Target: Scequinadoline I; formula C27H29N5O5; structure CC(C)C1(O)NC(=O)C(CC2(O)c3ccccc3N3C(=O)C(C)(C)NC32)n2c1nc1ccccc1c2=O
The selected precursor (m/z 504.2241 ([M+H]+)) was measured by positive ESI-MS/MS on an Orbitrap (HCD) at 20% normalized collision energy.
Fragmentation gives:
intense [>30%] at m/z 213.1027 [C13H13N2O+].
moderate [5-30%] at m/z 256.1084 [C14H14N3O2+] 468.2034 [C27H26N5O3+] 486.2140 [C27H28N5O4+].
faint [<5%] at m/z 268.1087 [C15H14N3O2+].
